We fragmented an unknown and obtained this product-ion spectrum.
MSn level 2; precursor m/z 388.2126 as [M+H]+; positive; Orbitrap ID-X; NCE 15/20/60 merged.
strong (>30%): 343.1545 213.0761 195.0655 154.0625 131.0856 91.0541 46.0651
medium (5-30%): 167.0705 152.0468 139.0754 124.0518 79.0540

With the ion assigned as [M+H]+, the free molecule has mass 388.2126 - 1.0073 = 387.2053.
Considering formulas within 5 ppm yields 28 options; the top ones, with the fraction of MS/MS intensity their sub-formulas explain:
C15H29N7O3S +0.2 ppm, 100%
C19H30FNO6 -1.0 ppm, 100%
C22H29NO5 +1.9 ppm, 100%
C20H31F2NO2S +2.5 ppm, 100%
C17H30ClN5O3 +4.1 ppm, 89%
Result: C22H29NO5 (+1.9 ppm, RDBE 9). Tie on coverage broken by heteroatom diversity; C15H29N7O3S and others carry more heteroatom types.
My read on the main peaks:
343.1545 C20H23O5+, loss of dimethylamine or ethylamine (C2H7N)
213.0761 C10H13O5+, loss of C12H17N
195.0655 C10H11O4+, loss of C12H19NO
131.0856 C10H11+, loss of C12H19NO5
46.0651 C2H8N+, loss of C20H22O5
Assigned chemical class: Benzene and substituted derivatives / Benzoic acids and derivatives
This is 2-(dimethylamino)-2-phenylbutyl 3,4,5-trimethoxybenzoate (C22H29NO5): CCC(COC(=O)c1cc(OC)c(OC)c(OC)c1)(c1ccccc1)N(C)C
